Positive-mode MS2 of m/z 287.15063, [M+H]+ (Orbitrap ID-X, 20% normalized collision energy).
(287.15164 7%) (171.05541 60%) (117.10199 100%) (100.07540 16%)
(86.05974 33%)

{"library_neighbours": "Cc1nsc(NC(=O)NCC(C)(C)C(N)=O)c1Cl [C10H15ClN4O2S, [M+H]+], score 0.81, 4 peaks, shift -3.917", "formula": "C15H18N4O2", "groups": "amide, benzene ring, imidazole", "smiles": "CC(=O)NCCN(C)C(=O)c1ccccc1-c1ncc[nH]1"}
